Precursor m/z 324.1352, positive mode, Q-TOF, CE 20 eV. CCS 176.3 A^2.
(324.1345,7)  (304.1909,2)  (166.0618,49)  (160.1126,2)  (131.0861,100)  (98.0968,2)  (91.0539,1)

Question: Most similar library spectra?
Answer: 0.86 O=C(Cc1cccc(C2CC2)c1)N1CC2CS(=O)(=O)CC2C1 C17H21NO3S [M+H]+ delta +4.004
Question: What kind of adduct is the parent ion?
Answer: [M+H]+
Question: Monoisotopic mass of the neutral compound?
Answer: 323.1270
Question: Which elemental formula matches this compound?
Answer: C18H17N3O3
Question: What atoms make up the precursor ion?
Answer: C18H18N3O3+
Question: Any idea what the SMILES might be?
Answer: O=C(NCc1noc(-c2ccco2)n1)C1CCCc2ccccc21
